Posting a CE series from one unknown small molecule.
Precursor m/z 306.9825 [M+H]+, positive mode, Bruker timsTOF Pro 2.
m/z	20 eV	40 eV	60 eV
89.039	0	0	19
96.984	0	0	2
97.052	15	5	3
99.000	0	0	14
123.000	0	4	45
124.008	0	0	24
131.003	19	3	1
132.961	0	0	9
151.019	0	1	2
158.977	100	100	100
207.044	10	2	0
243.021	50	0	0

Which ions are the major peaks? 158.977 C7H5Cl2+; 131.003 C2H3N4OS+; 124.008 C7H5Cl+; 123.000 C7H4Cl+; 89.039 C7H5+. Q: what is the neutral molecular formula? C9H8Cl2N4O2S. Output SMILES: c1(CS(=O)(=O)Nc2nnc[nH]2)ccc(Cl)cc1Cl.
